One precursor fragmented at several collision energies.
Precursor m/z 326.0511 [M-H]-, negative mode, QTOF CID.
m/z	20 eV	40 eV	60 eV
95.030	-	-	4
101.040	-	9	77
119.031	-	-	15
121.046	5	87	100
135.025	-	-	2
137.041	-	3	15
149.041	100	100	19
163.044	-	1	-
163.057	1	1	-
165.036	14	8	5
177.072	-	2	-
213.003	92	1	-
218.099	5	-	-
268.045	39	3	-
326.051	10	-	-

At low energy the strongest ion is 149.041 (C9H6FO-), but at high energy 121.046 (C8H6F-) outgrows it.
Molecular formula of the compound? C14H14FNO5S. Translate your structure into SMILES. C=CCN(CC(=O)O)S(=O)(=O)c1oc2ccc(F)cc2c1C.
